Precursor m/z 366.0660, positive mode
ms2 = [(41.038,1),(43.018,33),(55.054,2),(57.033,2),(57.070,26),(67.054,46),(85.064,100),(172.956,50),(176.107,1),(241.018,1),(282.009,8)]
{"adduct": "[M+H]+", "formula": "C18H17Cl2NO3", "diagnostic_ions": "57.070 = butyl cation", "smiles": "O=C(Nc1ccccc1OCC1CCCO1)c1cc(Cl)cc(Cl)c1", "instrument": "Orbitrap ID-X", "collision_energy": "NCE 30"}
